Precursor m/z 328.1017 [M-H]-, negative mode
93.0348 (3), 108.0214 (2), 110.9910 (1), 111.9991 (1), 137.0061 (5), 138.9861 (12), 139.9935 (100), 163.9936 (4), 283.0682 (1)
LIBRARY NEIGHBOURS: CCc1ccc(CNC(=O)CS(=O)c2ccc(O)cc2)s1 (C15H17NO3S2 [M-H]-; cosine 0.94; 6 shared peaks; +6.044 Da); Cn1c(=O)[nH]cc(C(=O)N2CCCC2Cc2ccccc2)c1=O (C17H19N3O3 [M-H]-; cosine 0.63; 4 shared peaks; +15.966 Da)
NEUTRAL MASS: 329.1086
FORMULA: C18H19NO3S
PRECURSOR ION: C18H18NO3S-
SMILES: O=C(CS(=O)c1ccc(O)cc1)NC1(c2ccccc2)CCC1
INSTRUMENT: Bruker timsTOF Pro 2
COLLISION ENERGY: 40 eV
CCS: 178.9
